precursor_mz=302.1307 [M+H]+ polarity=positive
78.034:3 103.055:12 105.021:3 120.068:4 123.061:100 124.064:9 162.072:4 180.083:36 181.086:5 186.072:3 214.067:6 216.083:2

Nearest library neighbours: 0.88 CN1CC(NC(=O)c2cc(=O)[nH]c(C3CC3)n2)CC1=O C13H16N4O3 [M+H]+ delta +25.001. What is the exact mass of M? 301.1227. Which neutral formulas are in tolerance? C16H16FN3O2 (+2.6 ppm), C19H15N3O (+6.3 ppm), C12H25Cl2NO3 (+7.6 ppm); 32 CHNOPSFCl formulas within 10 ppm. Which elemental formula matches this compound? C16H16FN3O2. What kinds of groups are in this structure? amide, benzene ring, pyridine, aryl fluoride. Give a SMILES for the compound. CN(CCc1ccc(F)cc1)C(=O)c1ccc(C(N)=O)nc1. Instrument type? Bruker timsTOF Pro 2. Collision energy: 40 eV. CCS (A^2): 166.5.
